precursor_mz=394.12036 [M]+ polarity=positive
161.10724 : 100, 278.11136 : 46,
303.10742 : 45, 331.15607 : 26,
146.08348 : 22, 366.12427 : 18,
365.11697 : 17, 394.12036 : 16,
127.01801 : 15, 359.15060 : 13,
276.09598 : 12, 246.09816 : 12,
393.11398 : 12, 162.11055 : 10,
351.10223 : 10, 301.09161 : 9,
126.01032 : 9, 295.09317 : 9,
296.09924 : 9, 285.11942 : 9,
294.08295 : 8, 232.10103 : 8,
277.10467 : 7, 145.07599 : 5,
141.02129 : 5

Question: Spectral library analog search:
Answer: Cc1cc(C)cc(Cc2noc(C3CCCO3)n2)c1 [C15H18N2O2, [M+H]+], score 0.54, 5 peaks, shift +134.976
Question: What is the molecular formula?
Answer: C21H19ClN4O2
Question: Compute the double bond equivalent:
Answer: 14
Question: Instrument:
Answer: Orbitrap ID-X
Question: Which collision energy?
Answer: NCE 45%
